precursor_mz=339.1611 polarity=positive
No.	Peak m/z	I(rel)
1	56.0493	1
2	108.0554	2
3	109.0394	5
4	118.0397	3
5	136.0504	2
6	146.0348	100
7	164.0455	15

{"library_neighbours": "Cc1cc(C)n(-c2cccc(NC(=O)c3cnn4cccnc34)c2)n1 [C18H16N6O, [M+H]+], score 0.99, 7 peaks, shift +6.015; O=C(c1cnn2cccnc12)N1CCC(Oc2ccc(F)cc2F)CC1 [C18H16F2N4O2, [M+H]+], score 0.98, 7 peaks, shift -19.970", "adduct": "[M+H]+", "candidate_formulas": "C19H19FN4O (-1.4 ppm), C22H18N4 (+2.0 ppm), C12H16F2N10 (+3.2 ppm); 24 CHNOPSFCl formulas within 5 ppm", "formula": "C19H19FN4O", "precursor_ion": "C19H20FN4O+", "fragments": "146.0348 C7H4N3O+; 118.0397 C6H4N3+", "smiles": "O=C(c1cnn2cccnc12)N1CCC(Cc2cccc(F)c2)CC1", "instrument": "Orbitrap ID-X", "collision_energy": "NCE 60"}
